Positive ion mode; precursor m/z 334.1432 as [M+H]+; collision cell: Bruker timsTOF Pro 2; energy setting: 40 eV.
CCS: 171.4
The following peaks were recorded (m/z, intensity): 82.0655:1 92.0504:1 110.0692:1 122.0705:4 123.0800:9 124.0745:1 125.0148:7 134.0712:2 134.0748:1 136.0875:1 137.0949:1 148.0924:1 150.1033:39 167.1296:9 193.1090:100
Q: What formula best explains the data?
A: C16H20ClN5O
Q: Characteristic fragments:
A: 125.0148 = chlorobenzyl
Q: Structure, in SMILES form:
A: n1cn(C)c(C2CCN(C(=O)NCc3ccccc3Cl)CC2)n1
